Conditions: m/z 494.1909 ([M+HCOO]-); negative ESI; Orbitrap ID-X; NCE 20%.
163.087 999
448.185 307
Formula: C23H26F3N3O3
Smiles: O=C(NCc1cc2c([nH]c1=O)CCC2)NC(c1cccc(C(F)(F)F)c1)C1CCOCC1
